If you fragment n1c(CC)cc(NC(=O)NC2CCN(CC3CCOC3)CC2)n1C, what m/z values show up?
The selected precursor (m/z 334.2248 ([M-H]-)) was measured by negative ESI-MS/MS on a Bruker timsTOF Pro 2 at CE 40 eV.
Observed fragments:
{124.088 999 / 109.065 455 / 122.073 68}
